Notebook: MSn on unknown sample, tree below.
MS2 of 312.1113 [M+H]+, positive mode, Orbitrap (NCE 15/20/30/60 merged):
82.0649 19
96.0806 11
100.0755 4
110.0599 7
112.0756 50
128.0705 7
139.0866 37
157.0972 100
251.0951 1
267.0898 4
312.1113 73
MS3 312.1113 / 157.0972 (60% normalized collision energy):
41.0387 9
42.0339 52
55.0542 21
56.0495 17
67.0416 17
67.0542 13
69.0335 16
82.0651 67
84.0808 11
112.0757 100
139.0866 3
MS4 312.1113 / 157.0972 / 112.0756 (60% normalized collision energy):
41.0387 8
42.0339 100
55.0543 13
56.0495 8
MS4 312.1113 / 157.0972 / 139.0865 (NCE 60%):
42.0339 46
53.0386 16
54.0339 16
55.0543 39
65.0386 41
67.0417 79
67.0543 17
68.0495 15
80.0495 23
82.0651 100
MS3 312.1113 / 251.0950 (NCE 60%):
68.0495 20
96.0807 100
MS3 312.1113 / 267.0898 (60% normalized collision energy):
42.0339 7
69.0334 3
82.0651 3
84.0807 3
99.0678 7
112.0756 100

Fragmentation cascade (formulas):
C14H19ClN3O3+, minus C7H6ClNO gives C7H13N2O2+, minus CH3NO gives C6H10NO+
C14H19ClN3O3+, minus C7H6ClNO gives C7H13N2O2+, minus H2O gives C7H11N2O+
C14H19ClN3O3+, minus CH3NO2 gives C13H16ClN2O+
C14H19ClN3O3+, minus CH3NO gives C13H16ClN2O2+
- What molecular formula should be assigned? C14H18ClN3O3
- Structure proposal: NC(=O)C1(O)CCCN(CC(=O)Nc2ccccc2Cl)C1
